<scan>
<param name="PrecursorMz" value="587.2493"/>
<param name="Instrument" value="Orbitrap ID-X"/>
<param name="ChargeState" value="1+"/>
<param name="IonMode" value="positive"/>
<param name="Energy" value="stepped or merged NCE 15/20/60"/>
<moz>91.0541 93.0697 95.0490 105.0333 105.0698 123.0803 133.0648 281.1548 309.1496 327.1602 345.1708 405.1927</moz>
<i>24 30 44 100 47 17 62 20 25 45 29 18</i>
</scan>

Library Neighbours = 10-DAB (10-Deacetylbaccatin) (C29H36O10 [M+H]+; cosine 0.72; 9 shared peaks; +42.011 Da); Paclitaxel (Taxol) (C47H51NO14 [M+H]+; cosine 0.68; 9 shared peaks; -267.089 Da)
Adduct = [M+H]+
Candidate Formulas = C31H38O11 (+1.0 ppm), C24H41ClF6N2O3S (-1.8 ppm), C29H44Cl2N2O4S (+3.6 ppm), C21H39ClF4N4O8 (+4.7 ppm); 293 CHNOPSFCl formulas within 5 ppm
Formula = C31H38O11
Precursor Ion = C31H39O11+
Fragments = 345.1708 C20H25O5+; 327.1602 C20H23O4+; 309.1496 C20H21O3+; 133.0648 C9H9O+; 105.0698 C8H9+; 105.0333 C7H5O+; 95.0490 C6H7O+; 93.0697 C7H9+
